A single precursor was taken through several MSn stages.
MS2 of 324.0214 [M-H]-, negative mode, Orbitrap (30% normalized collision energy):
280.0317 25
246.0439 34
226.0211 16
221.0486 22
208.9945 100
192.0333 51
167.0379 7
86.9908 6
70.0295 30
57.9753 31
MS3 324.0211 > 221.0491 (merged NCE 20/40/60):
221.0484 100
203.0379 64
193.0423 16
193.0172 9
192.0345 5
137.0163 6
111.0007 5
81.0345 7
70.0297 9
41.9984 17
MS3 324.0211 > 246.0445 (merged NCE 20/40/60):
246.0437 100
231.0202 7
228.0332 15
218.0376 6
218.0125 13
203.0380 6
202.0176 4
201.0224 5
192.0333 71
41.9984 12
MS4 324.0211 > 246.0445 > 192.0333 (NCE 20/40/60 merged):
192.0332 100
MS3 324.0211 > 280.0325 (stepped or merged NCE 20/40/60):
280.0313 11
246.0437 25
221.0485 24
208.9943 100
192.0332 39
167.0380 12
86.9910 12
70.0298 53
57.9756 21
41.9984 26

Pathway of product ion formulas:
C13H11ClN3O3S- -(CH2O2S)-> C12H9ClN3O- -(C3H2O)-> C9H7ClN3-
C13H11ClN3O3S- -(CO2)-> C12H11ClN3OS-
Empirical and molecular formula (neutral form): C13H12ClN3O3S
SMILES: CC(=NNC1=NC(=O)C(CC(=O)O)S1)c1ccc(Cl)cc1
